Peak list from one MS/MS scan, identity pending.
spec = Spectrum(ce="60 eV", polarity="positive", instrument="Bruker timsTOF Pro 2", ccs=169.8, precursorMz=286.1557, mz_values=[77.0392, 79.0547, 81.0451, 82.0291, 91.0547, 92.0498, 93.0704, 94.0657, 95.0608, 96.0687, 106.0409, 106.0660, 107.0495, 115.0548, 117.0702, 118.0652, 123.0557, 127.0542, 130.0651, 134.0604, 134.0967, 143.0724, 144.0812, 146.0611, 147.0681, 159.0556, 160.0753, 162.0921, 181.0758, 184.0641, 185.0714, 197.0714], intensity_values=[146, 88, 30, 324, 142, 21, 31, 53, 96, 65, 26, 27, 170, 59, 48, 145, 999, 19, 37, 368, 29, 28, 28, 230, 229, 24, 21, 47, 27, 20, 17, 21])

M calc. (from [M+H]+): 286.1557 - 1.0073 = 285.1484 Da
Within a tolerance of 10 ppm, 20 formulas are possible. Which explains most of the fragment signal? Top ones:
C13H20FN3O3 -1.6 ppm, 92%
C16H19N3O2 +2.4 ppm, 100%
C11H20ClN7 +5.4 ppm, 85%
C9H16FN9O +7.9 ppm, 99%
best_formula=C16H19N3O2 ppm_error=+2.4 rdbe=9
Assign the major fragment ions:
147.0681 C9H9NO+, loss of C7H11N2O
146.0611 C9H8NO+, loss of C7H12N2O
134.0604 C8H8NO+, loss of C8H12N2O
123.0557 C6H7N2O+, loss of C10H13NO
118.0652 C8H8N+, loss of C8H12N2O2
107.0495 C7H7O+, loss of C9H13N3O
91.0547 C7H7+, loss of C9H13N3O2
82.0291 C4H4NO+, loss of C12H16N2O
77.0392 C6H5+, loss of C10H15N3O2; phenyl
Assigned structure Cc1ccc2c(c1)OC(C)CN2C(=O)c1cn(C)nc1C; molecular formula C16H19N3O2.
